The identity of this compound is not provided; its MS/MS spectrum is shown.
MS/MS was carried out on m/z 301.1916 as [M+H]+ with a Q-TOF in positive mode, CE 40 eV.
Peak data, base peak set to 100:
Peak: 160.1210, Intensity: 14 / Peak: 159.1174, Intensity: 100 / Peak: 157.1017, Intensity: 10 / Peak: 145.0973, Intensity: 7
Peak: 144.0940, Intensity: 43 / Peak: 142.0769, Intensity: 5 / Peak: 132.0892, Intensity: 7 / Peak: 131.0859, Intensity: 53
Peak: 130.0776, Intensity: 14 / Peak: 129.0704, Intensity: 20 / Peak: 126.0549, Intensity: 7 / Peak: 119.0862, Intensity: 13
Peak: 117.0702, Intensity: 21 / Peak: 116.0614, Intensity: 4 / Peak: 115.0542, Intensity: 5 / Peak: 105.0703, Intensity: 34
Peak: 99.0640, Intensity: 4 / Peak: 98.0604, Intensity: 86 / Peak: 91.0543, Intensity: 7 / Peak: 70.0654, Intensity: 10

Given [M+H]+, one obtains M = 301.1916 - 1.0073 = 300.1843 Da.
Mass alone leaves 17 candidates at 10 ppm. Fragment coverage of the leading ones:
C11H24N8S -0.5 ppm, 61%
C18H24N2O2 +1.8 ppm, 99%
C11H21FN8O +7.0 ppm, 94%
C16H23F3N2 +10.0 ppm, 64%
Fragment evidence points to C18H24N2O2; deviation +1.8 ppm, 8 rings plus double bonds.
Main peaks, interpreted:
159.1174 C12H15+, loss of C6H10N2O2
144.0940 C11H12+, loss of C7H13N2O2
131.0859 C10H11+, loss of C8H14N2O2
130.0776 C10H10+, loss of C8H15N2O2
129.0704 C10H9+, loss of C8H16N2O2
119.0862 C9H11+, loss of C9H14N2O2
117.0702 C9H9+, loss of C9H16N2O2
105.0703 C8H9+, loss of C10H16N2O2
98.0604 C5H8NO+, loss of C13H17NO
Which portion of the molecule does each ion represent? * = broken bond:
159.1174 *Cc1cc(C)ccc1CC(*)(C)C
144.0940 *c1cc(C)ccc1CC(*)(C)C
119.0862 *Cc1ccc(C)cc1C*
117.0702 *Cc1ccc(C)cc1C*
Solution: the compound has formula C18H24N2O2 and SMILES Cc1ccc2c(c1)CN(C(=O)CN1CCCC1=O)C(C)(C)C2.
